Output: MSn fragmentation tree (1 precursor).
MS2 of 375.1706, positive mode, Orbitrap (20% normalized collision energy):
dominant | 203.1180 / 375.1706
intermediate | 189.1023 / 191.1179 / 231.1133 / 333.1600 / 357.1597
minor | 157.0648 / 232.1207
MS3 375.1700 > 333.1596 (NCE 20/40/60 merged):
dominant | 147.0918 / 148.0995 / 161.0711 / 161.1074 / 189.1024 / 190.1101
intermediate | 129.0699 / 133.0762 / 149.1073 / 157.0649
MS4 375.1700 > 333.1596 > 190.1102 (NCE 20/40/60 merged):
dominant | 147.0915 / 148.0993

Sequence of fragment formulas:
C23H23N2O3+ -(C2H2O)-> C21H21N2O2+ -(C10H7O)-> C11H14N2O+
Adduct: [M+H]+
Formula: C23H22N2O3
Smiles: CC(=O)N1CCCc2ccc(NC(=O)COc3ccc4ccccc4c3)cc21
